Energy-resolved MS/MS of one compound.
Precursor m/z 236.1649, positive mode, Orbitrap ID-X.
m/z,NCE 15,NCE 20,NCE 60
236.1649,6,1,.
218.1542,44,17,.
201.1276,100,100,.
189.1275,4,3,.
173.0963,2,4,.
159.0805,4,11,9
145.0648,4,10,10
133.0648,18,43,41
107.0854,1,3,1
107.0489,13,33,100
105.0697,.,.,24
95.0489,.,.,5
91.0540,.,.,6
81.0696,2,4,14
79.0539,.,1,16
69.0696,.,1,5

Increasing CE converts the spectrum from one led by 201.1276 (C14H17O+) to one led by 107.0489 (C7H7O+).
What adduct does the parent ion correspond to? [M+H]+. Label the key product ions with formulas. 218.1542 C14H20NO+, 201.1276 C14H17O+, 159.0805 C11H11O+, 145.0648 C10H9O+, 133.0648 C9H9O+, 107.0489 C7H7O+, 105.0697 C8H9+, 81.0696 C6H9+. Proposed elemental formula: C14H21NO2. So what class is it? Organooxygen compounds / Alcohols and polyols. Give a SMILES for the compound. NCC(c1ccc(O)cc1)C1(O)CCCCC1.
